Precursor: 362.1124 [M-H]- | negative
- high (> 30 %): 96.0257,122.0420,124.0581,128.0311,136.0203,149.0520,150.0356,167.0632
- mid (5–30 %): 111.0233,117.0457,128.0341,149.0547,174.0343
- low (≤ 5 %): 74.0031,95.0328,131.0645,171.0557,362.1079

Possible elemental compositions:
C18H16F3N3O2 (+0.6 ppm), C11H23ClFN3O7 (-3.2 ppm), C15H23ClFN3O2S (+3.6 ppm), C10H23F2N5O3S2 (-3.7 ppm), C11H21F3N3O5P (+7.1 ppm); 96 CHNOPSFCl formulas within 10 ppm
MolecularFormula:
C18H16F3N3O2
Elemental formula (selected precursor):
C18H15F3N3O2-
Give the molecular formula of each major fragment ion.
150.0356 C8H5FNO-; 136.0203 C7H3FNO-; 96.0257 C5H3FN-
How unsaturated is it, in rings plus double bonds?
11
SMILES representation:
O=C(CCc1cncc(F)c1)NC1CC(=O)N(c2c(F)cccc2F)C1
Instrument:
Bruker timsTOF Pro 2
Collision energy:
40 eV
Collision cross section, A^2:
186.4
